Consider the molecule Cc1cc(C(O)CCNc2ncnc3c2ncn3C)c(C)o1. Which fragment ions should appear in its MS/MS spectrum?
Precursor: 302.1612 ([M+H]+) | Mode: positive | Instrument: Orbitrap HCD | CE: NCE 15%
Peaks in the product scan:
30-100%:
284.151 [C15H18N5O+] / 135.080 [C9H11O+] / 162.077 [C7H8N5+]
5-30%:
150.077 [C6H8N5+]
